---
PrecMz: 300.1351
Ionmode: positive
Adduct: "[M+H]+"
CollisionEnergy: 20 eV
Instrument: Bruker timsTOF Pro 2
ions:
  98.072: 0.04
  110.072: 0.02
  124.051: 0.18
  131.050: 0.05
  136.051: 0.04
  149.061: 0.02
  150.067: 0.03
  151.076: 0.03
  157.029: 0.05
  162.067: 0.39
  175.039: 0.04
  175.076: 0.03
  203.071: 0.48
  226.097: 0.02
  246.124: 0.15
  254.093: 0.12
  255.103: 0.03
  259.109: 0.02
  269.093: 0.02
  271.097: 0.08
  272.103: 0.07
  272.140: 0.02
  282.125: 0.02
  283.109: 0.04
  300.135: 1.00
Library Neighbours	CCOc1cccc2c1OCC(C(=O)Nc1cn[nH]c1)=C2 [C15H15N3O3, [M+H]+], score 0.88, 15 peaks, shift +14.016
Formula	C16H17N3O3
Fragments	271.097 C14H13N3O3+, 254.093 C14H12N3O2+, 203.071 C12H11O3+, 162.067 C8H8N3O+, 124.051 C5H6N3O+
Name	8-ethoxy-N-(1-methyl-1H-pyrazol-4-yl)-2H-chromene-3-carboxamide
Smiles	CCOc1cccc2c1OCC(C(=O)Nc1cnn(C)c1)=C2
